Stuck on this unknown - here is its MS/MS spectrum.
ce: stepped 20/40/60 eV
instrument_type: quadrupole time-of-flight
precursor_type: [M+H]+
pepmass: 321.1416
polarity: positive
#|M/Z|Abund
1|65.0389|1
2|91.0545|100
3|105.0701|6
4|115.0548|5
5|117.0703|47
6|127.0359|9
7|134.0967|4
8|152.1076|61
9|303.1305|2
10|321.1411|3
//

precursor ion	C17H19F2N2O2+
fragments	152.1076 C9H14NO+, 127.0359 C7H5F2+, 117.0703 C9H9+, 105.0701 C8H9+, 91.0545 C7H7+
diagnostic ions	91.0545 = benzyl/tropylium
formula	C17H18F2N2O2
groups	alcohol; urea; benzene ring; aryl fluoride
smiles	O=C(NCc1cc(F)ccc1F)NC(CO)Cc1ccccc1
